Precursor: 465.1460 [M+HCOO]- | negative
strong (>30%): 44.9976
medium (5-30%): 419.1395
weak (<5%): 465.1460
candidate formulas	C19H24N4O5S (+2.5 ppm), C17H21FN8O2S (-3.4 ppm), C21H21N6O2P (+3.4 ppm); 93 CHNOPSFCl formulas within 5 ppm
formula	C19H24N4O5S
fragments	419.1395 C19H23N4O5S-; 44.9976 CHO2-
name	N-[(2H-1,3-BENZODIOXOL-5-YL)METHYL]-1-[(1-ETHYL-1H-IMIDAZOL-4-YL)SULFONYL]PIPERIDINE-4-CARBOXAMIDE
smiles	CCn1cnc(S(=O)(=O)N2CCC(C(=O)NCc3ccc4c(c3)OCO4)CC2)c1
instrument	Orbitrap ID-X
collision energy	NCE 15%
